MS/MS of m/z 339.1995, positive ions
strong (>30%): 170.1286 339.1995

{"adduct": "[M+H]+", "formula": "C14H25F3N4O2", "smiles": "C(F)(F)(F)C1(O)CCN(C(=O)NCC2CN(C)CCN2C)CC1", "instrument": "Orbitrap ID-X", "collision_energy": "NCE 20"}
